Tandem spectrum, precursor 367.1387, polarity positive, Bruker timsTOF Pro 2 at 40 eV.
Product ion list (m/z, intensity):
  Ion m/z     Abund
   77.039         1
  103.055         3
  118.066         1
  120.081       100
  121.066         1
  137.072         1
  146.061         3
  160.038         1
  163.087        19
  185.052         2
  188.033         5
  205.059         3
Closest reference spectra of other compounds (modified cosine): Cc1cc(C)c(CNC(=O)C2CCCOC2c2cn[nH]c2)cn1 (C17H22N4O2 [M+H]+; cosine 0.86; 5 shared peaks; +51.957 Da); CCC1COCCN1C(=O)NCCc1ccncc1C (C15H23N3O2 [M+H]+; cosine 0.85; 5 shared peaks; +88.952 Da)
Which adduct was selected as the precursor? [M+H]+
Neutral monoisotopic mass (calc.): 366.1304
Formulas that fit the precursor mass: C17H17F3N4O2 (+2.9 ppm), C10H14F4N10O (+7.1 ppm), C23H15FN4 (+9.1 ppm); 100 CHNOPSFCl formulas within 10 ppm
Anyone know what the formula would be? C17H17F3N4O2
Which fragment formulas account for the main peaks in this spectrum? 205.059 C8H8F3N2O+, 188.033 C8H5F3NO+
Connectivity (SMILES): Cc1nc(C(F)(F)F)ccc1C(=O)NC(C)c1ccc(NC(N)=O)cc1
